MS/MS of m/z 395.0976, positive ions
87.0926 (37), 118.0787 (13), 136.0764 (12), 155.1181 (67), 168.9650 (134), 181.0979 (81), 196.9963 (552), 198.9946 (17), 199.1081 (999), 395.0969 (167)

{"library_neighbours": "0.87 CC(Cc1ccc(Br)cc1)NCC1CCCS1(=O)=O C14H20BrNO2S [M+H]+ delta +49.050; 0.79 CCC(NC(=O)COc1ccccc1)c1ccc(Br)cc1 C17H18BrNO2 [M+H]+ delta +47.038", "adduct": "[M+H]+", "formula": "C18H23BrN2O3", "fragments": "199.1081 C9H15N2O3+, 196.9963 C9H10Br+, 181.0979 C9H13N2O2+, 168.9650 C7H6Br+, 155.1181 C8H15N2O+, 87.0926 C4H11N2+", "smiles": "CCC(c1ccc(Br)cc1)N1CCN(C(=O)C2(C(=O)O)CC2)CC1", "name": "1-{4-[1-(4-bromophenyl)propyl]piperazine-1-carbonyl}cyclopropane-1-carboxylic acid", "instrument": "Bruker timsTOF Pro 2", "collision_energy": "20 eV", "ccs": "185.6"}
